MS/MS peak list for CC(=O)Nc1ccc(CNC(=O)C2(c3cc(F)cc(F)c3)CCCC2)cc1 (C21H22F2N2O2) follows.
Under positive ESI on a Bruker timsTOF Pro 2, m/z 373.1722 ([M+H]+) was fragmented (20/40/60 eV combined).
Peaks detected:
[(77.0397, 2.2),(94.0658, 3.8),(106.0659, 100.0),(127.0361, 5.5),(136.0764, 16.6),(148.0767, 47.6),(181.0833, 7.9)]
